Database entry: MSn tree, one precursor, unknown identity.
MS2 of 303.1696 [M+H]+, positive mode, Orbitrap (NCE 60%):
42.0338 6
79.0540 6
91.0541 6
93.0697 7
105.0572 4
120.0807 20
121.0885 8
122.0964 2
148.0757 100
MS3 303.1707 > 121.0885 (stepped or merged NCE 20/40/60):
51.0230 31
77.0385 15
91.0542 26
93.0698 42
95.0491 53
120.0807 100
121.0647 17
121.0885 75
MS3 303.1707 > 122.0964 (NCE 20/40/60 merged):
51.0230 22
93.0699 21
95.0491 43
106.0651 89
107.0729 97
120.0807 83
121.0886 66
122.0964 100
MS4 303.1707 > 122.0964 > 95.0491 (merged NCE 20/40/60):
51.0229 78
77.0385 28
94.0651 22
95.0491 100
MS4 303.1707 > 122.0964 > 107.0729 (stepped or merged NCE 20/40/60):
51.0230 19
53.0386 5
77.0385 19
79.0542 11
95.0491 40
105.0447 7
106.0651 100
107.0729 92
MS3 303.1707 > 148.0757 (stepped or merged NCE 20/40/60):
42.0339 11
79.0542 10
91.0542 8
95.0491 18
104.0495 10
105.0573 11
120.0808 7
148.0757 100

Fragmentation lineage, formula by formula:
C17H23N2O3+ -(C9H12NO3)-> C8H11N+
C17H23N2O3+ -(C9H11NO3)-> C8H12N+ -(CH3)-> C7H9N+
C17H23N2O3+ -(C8H13NO2)-> C9H10NO+
Q: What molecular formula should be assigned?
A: C17H22N2O3
Q: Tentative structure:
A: CC(C=CC(=O)NO)=CC(C)C(=O)c1ccc(N(C)C)cc1
Q: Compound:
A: trichostatin A
